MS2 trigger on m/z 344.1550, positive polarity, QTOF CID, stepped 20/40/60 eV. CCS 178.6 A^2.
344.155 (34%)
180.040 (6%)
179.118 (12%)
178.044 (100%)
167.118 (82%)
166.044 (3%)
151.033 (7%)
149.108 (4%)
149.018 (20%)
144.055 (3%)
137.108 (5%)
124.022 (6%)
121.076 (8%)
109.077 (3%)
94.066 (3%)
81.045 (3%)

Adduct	[M+H]+
Candidate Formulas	C12H25NO10 (-0.4 ppm), C11H20F3N5O4 (+2.9 ppm), C17H21N5OS (+3.0 ppm), C13H26FNO6S (+3.6 ppm), C18H22N3O2P (+8.0 ppm); 49 CHNOPSFCl formulas within 10 ppm
Formula	C17H21N5OS
Fragments	179.118 C10H15N2O+; 178.044 C8H8N3S+; 167.118 C9H15N2O+; 149.018 C7H5N2S+; 121.076 C7H9N2+
Smiles	CCn1nccc1C1OCCC1CNc1ncnc2sc(C)cc12
